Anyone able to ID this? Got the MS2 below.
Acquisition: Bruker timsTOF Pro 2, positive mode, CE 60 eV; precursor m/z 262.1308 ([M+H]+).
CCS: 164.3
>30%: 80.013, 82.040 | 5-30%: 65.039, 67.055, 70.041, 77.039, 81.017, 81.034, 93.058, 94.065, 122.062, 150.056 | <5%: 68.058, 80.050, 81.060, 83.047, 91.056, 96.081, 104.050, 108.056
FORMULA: C12H15N5O2
SMILES: n1oc(C(=O)N(C)Cc2nnc[nH]2)c2c1CCCC2
